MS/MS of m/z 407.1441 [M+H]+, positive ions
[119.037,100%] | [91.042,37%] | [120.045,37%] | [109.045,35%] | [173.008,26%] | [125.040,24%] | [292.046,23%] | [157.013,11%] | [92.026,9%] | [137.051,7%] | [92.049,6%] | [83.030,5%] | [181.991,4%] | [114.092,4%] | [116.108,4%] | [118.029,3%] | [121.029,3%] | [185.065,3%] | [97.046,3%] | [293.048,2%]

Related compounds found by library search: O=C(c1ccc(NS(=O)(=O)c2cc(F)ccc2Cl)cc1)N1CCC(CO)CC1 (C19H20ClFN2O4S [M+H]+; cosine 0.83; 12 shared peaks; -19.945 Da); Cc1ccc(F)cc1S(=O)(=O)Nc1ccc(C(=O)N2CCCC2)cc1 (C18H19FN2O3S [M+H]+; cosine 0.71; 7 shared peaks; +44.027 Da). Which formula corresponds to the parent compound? C20H23FN2O4S. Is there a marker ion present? 109.045 = fluorobenzyl. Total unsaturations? 10. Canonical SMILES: Cc1ccc(S(=O)(=O)Nc2ccc(C(=O)N3CCC(CO)CC3)cc2)c(F)c1. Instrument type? Bruker timsTOF Pro 2. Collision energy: 60 eV. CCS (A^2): 203.1.
